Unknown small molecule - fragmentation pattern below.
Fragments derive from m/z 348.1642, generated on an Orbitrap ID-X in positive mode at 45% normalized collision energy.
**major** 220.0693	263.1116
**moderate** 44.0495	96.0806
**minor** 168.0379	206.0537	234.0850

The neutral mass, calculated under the [M+H]+ assumption, is 348.1642 - 1.0073 = 347.1569 Da.
Formula: C14H20F3N5O2, 0.0 ppm, RDBE 6 (one of 25 candidates at 5 ppm).
Product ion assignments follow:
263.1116 C10H14F3N4O+, loss of C4H7NO
234.0850 C9H11F3N3O+, loss of C5H10N2O
220.0693 C8H9F3N3O+, loss of C6H12N2O
96.0806 C6H10N+, loss of C8H11F3N4O2
44.0495 C2H6N+, loss of C12H15F3N4O2
Give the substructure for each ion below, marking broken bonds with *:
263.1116 *CN1CCC(n2nc(C(F)(F)F)n(C)c2=O)CC1
234.0850 *CCC(CC*)n1nc(C(F)(F)F)n(C)c1=O
96.0806 *CN1CCC(*)CC1
Annotation: C(F)(F)(F)c1nn(C2CCN(CC(=O)NC3CC3)CC2)c(=O)n1C, C14H20F3N5O2
